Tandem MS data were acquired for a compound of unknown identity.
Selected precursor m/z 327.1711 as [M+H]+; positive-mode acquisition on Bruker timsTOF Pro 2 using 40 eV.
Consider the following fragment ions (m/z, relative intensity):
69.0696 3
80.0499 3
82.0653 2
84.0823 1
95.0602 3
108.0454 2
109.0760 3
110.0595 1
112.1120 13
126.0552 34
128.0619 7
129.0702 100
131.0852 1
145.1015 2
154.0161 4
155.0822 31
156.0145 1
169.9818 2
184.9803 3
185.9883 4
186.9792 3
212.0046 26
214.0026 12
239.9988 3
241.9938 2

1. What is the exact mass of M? 326.1630
2. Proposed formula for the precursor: C19H23N2O3+
3. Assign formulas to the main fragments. 155.0822 C7H11N2O2+; 129.0702 C10H9+; 128.0619 C10H8+; 126.0552 C6H8NO2+; 112.1120 C7H14N+
4. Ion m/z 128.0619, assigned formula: C10H8+
5. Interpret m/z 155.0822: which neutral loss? C12H12O
6. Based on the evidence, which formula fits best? C19H22N2O3
7. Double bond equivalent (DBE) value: 10
8. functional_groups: amide; alcohol; benzene ring
9. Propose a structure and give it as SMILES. O=C(CC1CCc2ccccc2C1)N1CC(c2cc(CO)on2)C1
